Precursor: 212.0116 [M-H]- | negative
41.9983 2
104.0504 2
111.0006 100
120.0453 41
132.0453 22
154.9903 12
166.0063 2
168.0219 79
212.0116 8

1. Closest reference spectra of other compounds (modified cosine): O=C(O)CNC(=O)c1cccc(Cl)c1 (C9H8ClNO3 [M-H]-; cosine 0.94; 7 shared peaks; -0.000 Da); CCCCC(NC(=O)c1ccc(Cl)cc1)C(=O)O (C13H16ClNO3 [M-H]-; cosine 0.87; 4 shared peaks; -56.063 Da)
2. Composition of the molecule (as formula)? C9H8ClNO3
3. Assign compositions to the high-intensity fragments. 168.0219 C8H7ClNO-; 120.0453 C7H6NO-; 111.0006 C6H4Cl-
4. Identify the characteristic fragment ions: 41.9983 = cyanate
5. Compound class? Organic acids and derivatives / Carboxylic acids and derivatives
6. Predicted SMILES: O=C(O)CNC(=O)c1ccc(Cl)cc1
7. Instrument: Orbitrap ID-X
8. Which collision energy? 30% (normalized)
